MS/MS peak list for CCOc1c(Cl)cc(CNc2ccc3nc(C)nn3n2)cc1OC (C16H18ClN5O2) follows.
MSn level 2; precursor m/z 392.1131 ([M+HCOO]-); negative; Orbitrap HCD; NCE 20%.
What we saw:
346.108:100[C16H17ClN5O2-] 133.052:18[C6H5N4-] 44.998:17
